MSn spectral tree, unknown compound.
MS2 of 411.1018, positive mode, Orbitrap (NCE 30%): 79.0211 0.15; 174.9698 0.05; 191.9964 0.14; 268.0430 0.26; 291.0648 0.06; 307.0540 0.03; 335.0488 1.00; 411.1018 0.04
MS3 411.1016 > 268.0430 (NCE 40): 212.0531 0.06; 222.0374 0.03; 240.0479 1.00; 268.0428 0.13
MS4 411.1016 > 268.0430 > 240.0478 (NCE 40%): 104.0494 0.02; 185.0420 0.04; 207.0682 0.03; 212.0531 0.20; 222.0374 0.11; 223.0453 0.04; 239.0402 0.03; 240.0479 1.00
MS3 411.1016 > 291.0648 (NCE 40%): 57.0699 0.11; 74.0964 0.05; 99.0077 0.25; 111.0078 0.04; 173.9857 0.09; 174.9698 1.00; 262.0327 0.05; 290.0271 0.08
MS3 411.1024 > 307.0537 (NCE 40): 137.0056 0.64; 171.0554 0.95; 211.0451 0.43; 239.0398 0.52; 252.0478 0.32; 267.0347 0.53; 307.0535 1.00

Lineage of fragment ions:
C21H19N2O5S+ -(C6H9NO3)-> C15H10NO2S+ -(CO)-> C14H10NOS+
C21H19N2O5S+ -(C4H8O3)-> C17H11N2O2S+
- Which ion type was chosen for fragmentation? [M+H]+
- Anyone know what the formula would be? C21H18N2O5S
- Top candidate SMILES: COCCOC(=O)C1=C(N)Oc2c(c(=O)sc3ccccc23)C1c1cccnc1
- What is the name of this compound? 2-methoxyethyl 2-amino-5-oxo-4-(3-pyridinyl)-4H,5H-thiochromeno[4,3-b]pyran-3-carboxylate
